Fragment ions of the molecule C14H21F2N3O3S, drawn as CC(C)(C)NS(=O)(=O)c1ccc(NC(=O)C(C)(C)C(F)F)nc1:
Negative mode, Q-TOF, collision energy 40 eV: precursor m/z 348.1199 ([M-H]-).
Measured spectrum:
mass	rel. int. [%]	Ion
158.0727	9
174.0671	13
174.1039	13
200.1189	12
212.0743	80
213.0829	12
216.1505	20
238.0660	18	C10H12N3O2S-
254.0616	25	C10H12N3O3S-
280.1131	100	C13H18N3O2S-
328.1149	69	C14H19FN3O3S-
348.1216	18	C14H20F2N3O3S-
CCS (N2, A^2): 183.5
